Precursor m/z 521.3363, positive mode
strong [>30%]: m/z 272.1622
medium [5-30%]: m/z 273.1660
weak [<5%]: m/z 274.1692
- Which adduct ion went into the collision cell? [2M+Na]+
- Molecular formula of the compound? C15H23NO2
- Count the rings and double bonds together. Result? 5
- Which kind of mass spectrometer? Bruker timsTOF Pro 2
- CE: 20/40/60 eV combined
- Collision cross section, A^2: 233.1
